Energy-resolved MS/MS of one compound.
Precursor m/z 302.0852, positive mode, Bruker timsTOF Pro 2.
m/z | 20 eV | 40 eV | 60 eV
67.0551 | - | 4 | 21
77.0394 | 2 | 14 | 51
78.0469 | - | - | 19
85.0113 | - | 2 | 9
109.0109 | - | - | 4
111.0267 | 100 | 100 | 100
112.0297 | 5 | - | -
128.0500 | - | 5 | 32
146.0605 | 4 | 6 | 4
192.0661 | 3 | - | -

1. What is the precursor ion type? [M+H]+
2. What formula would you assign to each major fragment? 128.0500 C9H6N+, 111.0267 C6H7S+, 78.0469 C6H6+, 77.0394 C6H5+
3. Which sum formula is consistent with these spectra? C16H15NO3S
4. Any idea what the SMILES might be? O=C1CC(C(=O)OCCc2cccs2)c2ccccc2N1
